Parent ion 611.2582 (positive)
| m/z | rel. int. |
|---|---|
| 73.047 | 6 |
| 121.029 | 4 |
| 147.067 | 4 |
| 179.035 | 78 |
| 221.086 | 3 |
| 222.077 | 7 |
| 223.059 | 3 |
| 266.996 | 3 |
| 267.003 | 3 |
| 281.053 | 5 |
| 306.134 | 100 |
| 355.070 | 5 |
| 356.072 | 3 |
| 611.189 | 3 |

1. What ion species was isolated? [2M+H]+
2. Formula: C16H19NO5
3. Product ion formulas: 306.134 C16H20NO5+, 222.077 C11H12NO4+, 179.035 C9H7O4+, 121.029 C7H5O2+
4. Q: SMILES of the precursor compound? O=C(O)COc1ccc(C(=O)N2CCOCC3(CC3)C2)cc1
5. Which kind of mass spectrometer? Bruker timsTOF Pro 2
6. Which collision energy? 20/40/60 eV combined
7. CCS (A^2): 233.3
